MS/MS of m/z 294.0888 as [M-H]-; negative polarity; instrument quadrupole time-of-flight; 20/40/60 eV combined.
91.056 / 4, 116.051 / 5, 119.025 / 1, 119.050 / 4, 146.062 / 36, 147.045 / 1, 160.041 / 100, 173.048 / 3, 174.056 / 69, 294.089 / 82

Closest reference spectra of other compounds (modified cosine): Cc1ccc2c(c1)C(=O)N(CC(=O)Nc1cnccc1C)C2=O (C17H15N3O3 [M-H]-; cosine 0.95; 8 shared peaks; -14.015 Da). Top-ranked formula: C16H13N3O3. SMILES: Cc1ccc2c(c1)C(=O)N(CC(=O)Nc1cccnc1)C2=O.
